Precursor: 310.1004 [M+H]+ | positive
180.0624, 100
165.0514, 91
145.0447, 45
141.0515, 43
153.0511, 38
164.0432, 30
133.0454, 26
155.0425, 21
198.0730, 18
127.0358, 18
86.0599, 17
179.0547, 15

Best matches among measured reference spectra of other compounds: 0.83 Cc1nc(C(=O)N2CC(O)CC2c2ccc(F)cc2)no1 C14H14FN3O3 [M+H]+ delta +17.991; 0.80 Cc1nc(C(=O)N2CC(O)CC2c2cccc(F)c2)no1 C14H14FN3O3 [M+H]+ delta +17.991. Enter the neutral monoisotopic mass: 309.0925. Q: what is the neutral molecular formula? C14H13F2N3O3. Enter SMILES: Cc1nc(C(=O)N2CC(O)CC2c2ccc(F)c(F)c2)no1. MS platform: Bruker timsTOF Pro 2. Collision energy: 40 eV. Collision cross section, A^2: 165.6.
